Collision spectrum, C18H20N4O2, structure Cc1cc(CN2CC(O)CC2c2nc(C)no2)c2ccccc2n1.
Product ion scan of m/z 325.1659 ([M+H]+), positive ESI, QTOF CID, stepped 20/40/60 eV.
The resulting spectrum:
strong (>30%): 144.082 [C10H10N+] 325.168 [C18H21N4O2+]
medium (5-30%): 109.062 [C5H7N3+] 111.055 [C5H7N2O+] 128.050 [C9H6N+] 130.063 157.088 [C11H11N+] 158.095 [C11H12N+] 196.099 [C13H12N2+] 197.107 [C13H13N2+] 210.113 [C14H14N2+] 241.132 [C15H17N2O+]
Collision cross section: 173.3
